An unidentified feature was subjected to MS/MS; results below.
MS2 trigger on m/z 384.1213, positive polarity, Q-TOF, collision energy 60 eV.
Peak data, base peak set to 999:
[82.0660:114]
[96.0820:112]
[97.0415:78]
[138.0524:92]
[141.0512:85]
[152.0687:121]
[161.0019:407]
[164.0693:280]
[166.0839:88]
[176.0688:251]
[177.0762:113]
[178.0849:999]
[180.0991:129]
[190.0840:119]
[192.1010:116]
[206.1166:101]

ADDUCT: [M+H]+
FORMULA: C14H20F3N3O4S
GROUPS: aniline nitrogen; sulfonamide; piperidine; trifluoromethyl
SMILES: Cc1onc(N)c1S(=O)(=O)N1CCC(C(F)(F)F)C2(CCOCC2)C1
